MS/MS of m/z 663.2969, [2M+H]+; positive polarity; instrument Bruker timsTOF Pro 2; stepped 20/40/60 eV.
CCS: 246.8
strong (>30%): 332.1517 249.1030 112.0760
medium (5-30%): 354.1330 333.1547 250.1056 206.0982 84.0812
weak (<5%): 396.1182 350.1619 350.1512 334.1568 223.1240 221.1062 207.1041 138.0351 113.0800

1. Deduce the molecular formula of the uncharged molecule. C16H18FN5O2
2. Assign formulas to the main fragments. 332.1517 C16H19FN5O2+; 249.1030 C13H14FN2O2+; 112.0760 C6H10NO+; 84.0812 C5H10N+
3. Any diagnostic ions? 84.0812 = tetrahydropyridinium (piperidine type)
4. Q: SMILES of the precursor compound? O=C(Nc1cccc(F)c1)C1CCN(C(=O)Nc2cn[nH]c2)CC1
